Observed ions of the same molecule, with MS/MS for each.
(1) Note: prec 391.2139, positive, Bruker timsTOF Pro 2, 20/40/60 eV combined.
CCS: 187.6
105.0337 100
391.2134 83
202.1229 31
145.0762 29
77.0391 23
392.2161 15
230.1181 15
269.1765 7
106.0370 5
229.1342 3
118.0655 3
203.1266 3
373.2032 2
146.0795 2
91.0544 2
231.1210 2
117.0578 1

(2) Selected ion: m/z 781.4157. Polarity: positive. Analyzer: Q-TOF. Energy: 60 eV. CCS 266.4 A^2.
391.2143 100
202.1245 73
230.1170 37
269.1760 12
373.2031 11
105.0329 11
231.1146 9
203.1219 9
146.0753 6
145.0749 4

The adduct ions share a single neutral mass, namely 390.2066 from 391.2139 as [M+H]+; 390.2042 from 781.4157 as [2M+H]+.
1. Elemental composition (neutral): C23H26N4O2
2. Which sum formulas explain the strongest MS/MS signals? from the [2M+H]+ precursor, 391.2143 C23H27N4O2+, 373.2031 C23H25N4O+, 269.1760 C16H21N4+, 230.1170 C14H16NO2+, 202.1245 C13H16NO+
3. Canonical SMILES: c1cccc(C(=O)N2CCCC(C)(C(=O)NCCc3ccc4cn[nH]c4c3)C2)c1
4. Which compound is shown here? 1-benzoyl-N-[2-(1H-indazol-6-yl)ethyl]-3-methylpiperidine-3-carboxamide
